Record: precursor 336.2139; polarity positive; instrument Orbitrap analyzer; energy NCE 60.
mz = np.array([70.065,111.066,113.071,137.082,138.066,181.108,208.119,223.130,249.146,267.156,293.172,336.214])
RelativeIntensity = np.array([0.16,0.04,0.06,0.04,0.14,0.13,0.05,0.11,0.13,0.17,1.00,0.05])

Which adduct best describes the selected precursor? [M+H]+
Formula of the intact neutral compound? C15H25N7O2
Structure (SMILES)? C1CN(c2nc(N3CCOCC3)nc(N3CCOCC3)n2)CCN1
